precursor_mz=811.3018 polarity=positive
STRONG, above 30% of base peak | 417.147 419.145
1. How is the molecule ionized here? [2M+Na]+
2. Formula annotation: C22H23ClN4O
3. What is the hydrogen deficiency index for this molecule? 13
4. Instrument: Bruker timsTOF Pro 2
5. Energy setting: 20 eV
6. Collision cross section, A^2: 281.9
